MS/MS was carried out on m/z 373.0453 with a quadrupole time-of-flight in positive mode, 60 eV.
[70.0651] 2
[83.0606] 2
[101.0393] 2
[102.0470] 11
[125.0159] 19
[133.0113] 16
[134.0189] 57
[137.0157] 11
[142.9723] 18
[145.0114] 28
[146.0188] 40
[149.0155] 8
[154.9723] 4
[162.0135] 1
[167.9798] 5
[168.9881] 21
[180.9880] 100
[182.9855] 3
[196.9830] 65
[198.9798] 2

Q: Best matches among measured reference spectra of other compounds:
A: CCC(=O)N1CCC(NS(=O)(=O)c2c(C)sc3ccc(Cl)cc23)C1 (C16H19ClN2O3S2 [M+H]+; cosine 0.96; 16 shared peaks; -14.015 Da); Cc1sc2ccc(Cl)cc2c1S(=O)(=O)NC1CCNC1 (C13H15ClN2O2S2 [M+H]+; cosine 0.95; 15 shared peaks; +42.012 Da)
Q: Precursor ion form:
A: [M+H]+
Q: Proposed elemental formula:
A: C15H17ClN2O3S2
Q: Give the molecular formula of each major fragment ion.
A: 180.9880 C9H6ClS+; 168.9881 C8H6ClS+; 146.0188 C9H6S+; 145.0114 C9H5S+; 133.0113 C8H5S+; 125.0159 C7H6Cl+
Q: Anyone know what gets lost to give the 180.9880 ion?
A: C6H12N2O3S
Q: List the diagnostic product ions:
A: 125.0159 = chlorobenzyl
Q: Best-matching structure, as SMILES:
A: CC(=O)N1CCC(NS(=O)(=O)c2c(C)sc3ccc(Cl)cc23)C1
